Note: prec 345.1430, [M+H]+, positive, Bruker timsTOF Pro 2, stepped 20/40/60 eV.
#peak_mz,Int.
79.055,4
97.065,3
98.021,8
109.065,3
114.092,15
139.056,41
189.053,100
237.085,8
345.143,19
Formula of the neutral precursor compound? C16H19F3N2O3. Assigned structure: COc1ccc(C(NC(=O)NC2CC3CCC2O3)C(F)(F)F)cc1.
